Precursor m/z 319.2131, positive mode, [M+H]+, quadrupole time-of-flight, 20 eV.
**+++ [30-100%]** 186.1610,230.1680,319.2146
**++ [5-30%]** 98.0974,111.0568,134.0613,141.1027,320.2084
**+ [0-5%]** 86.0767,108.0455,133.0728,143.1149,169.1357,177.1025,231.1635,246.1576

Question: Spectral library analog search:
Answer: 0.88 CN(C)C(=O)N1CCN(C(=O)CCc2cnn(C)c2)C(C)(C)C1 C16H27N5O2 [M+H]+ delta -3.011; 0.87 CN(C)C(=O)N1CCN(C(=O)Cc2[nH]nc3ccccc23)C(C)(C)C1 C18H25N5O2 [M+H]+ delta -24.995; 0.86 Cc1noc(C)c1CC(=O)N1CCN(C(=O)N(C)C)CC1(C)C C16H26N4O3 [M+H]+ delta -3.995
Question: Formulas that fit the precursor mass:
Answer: C17H26N4O2 (+0.8 ppm), C15H31N2O3P (-4.4 ppm), C16H31ClN2O2 (-5.0 ppm), C16H30O6 (+5.0 ppm); 14 CHNOPSFCl formulas within 10 ppm
Question: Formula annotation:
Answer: C17H26N4O2
Question: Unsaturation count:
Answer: 7
Question: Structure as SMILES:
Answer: O=C(N(C)C)N1CCN(C(=O)CCc2ccncc2)C(C)(C)C1
